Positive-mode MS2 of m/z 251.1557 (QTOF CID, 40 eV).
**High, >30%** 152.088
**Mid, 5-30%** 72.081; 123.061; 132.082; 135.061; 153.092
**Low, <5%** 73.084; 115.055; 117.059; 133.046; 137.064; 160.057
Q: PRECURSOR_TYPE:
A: [M+H]+
Q: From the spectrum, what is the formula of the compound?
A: C14H19FN2O
Q: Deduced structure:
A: CC(C)C(N)C(=O)N1CCc2c(F)cccc2C1
Q: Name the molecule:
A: 2-amino-1-(5-fluoro-1,2,3,4-tetrahydroisoquinolin-2-yl)-3-methylbutan-1-one
